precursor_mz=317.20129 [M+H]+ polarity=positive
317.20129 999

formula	C22H24N2
instrument	Orbitrap ID-X
collision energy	NCE 20
